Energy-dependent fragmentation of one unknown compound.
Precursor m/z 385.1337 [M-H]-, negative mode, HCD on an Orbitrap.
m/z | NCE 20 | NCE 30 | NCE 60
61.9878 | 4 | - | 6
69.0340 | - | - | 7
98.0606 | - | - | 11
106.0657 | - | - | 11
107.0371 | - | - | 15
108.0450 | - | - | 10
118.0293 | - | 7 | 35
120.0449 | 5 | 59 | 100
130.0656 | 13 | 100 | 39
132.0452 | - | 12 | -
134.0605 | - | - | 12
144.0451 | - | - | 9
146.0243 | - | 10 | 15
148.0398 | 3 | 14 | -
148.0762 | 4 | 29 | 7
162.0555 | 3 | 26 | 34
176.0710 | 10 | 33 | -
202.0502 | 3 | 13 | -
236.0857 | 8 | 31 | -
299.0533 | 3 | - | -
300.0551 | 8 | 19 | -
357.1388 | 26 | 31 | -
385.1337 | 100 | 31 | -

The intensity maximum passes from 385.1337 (C19H21N4O3S-) at low energy to 120.0449 (C7H6NO-) at high energy.
1. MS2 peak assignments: 357.1388 C18H21N4O2S-, 202.0502 C11H8NO3-, 176.0710 C10H10NO2-, 162.0555 C9H8NO2-, 148.0762 C9H10NO-, 148.0398 C8H6NO2-, 146.0243 C8H4NO2-, 134.0605 C8H8NO-
2. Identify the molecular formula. C19H22N4O3S
3. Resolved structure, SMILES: CC1Oc2ccccc2N(CC(=O)NC2CCN(c3nccs3)CC2)C1=O
